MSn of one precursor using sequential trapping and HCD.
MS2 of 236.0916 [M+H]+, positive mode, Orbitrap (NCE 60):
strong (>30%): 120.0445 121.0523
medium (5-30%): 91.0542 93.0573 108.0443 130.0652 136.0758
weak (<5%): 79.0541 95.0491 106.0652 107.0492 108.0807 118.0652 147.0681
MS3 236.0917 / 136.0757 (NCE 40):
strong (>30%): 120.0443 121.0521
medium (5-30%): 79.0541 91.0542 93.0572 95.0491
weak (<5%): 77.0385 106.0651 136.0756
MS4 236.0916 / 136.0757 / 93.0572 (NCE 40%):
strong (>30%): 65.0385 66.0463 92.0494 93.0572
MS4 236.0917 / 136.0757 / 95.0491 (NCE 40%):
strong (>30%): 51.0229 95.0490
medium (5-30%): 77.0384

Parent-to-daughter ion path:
C12H14NO4+, minus C4H4O3 gives C8H10NO+, minus C2H3O gives C6H7N+
C12H14NO4+, minus C4H4O3 gives C8H10NO+, minus C2H3N gives C6H7O+
Molecular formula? C12H13NO4. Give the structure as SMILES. COc1ccccc1N1CC(C(=O)O)CC1=O.
